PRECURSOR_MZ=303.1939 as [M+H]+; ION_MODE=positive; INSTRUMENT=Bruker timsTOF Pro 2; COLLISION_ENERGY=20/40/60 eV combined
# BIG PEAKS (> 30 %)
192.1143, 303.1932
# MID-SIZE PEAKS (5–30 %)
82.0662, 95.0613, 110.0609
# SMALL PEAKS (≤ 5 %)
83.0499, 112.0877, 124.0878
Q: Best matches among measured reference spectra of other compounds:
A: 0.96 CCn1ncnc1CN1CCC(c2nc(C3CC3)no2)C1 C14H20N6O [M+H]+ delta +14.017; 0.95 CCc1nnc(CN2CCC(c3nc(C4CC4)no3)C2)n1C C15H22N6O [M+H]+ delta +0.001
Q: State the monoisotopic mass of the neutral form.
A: 302.1855
Q: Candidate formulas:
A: C12H23FN6O2 (-0.1 ppm), C7H24ClFN10 (+2.7 ppm), C17H25F3O (+2.9 ppm), C15H22N6O (+3.7 ppm), C20H24F2 (+6.7 ppm); 16 CHNOPSFCl formulas within 10 ppm
Q: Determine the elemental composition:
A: C15H22N6O
Q: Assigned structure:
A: CCn1c(C)nnc1CN1CCC(c2nc(C3CC3)no2)C1
